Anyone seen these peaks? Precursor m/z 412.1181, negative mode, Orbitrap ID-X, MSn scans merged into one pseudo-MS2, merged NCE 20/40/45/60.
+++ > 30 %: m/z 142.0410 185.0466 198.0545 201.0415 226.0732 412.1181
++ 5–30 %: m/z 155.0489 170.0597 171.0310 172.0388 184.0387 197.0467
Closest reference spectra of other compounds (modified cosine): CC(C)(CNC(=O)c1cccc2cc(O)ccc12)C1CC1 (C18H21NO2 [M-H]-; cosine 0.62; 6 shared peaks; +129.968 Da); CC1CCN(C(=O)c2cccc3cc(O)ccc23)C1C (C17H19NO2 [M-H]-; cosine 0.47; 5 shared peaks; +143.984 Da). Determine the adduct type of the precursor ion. [M-H]-. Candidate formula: C20H20ClN5O3. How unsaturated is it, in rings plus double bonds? 13. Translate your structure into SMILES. CC(c1ccccc1Cl)N1CCN(c2cc3nc[nH]c(=O)c3cc2[N+](=O)[O-])CC1.
